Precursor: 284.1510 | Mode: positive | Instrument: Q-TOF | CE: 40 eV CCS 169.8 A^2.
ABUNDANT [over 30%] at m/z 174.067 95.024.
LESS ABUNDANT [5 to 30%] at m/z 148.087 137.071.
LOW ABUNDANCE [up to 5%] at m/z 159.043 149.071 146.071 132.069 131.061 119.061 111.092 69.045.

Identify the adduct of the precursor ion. [M+H]+. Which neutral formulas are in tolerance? C12H26FNOS2 (-0.9 ppm), C15H17N5O (+1.5 ppm), C9H19F2N5O3 (-6.6 ppm), C10H23FN3O3P (-8.4 ppm); 17 CHNOPSFCl formulas within 10 ppm. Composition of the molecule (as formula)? C15H17N5O. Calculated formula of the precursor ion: C15H18N5O+. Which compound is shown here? N-(1-methyl-1H-1,3-benzodiazol-2-yl)-1-propyl-1H-pyrazole-5-carboxamide. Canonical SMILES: CCCn1nccc1C(=O)Nc1nc2ccccc2n1C.
